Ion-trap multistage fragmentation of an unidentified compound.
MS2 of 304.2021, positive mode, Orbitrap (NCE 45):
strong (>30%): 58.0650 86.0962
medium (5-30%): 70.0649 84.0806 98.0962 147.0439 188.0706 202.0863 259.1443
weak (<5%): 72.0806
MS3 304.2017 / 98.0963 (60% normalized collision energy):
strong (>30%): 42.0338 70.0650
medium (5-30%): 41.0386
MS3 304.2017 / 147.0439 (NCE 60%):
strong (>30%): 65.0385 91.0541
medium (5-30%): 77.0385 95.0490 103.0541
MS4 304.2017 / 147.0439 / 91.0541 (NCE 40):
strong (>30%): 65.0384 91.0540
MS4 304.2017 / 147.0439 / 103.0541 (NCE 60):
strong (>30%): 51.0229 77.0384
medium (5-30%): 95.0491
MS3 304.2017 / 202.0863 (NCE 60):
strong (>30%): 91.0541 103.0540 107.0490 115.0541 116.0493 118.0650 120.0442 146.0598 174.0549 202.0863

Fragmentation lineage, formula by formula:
C17H26N3O2+, minus C11H14N2O2 gives C6H12N+
C17H26N3O2+, minus C8H19N3 gives C9H7O2+, minus C2O2 gives C7H7+
C17H26N3O2+, minus C8H19N3 gives C9H7O2+, minus CO2 gives C8H7+
C17H26N3O2+, minus C5H14N2 gives C12H12NO2+
ADDUCT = [M+H]+
FORMULA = C17H25N3O2
CLASS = Phenylpropanoids and polyketides / Coumarins and derivatives
SMILES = c1(NCCCNCCCN(C)C)cc(=O)oc2ccccc12
